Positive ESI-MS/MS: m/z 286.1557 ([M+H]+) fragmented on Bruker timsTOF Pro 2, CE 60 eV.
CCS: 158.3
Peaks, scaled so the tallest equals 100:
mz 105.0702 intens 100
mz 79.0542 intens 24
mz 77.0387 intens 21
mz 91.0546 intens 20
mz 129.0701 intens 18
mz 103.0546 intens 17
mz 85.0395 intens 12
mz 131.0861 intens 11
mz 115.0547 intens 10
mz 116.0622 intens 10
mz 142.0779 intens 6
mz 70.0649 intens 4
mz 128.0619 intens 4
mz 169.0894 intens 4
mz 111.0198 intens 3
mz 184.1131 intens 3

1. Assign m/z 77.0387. C6H5+
2. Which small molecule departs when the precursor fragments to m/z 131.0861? C6H9N3O2
3. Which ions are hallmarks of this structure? 91.0546 = benzyl/tropylium, 77.0387 = phenyl, 70.0649 = pyrrolinium (proline/pyrrolidine immonium)
4. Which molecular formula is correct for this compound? C16H19N3O2
5. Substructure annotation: urea; benzene ring; pyrrolidine
6. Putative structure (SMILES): Cc1ccc(CC2CCCN2C(=O)Nc2ccon2)cc1
